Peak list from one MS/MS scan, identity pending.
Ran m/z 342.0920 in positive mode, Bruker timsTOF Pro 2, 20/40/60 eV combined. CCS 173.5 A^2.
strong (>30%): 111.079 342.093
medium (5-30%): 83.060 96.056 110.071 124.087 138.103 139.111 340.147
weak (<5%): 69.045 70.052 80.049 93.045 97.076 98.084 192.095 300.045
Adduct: [M+H]+
Formula: C14H16FN3O4S
Smiles: c1(C(C)C)nn(C)cc1NS(=O)(=O)c1cccc(C(=O)O)c1F
Name: 2-fluoro-3-{[1-methyl-3-(propan-2-yl)-1H-pyrazol-4-yl]sulfamoyl}benzoic acid
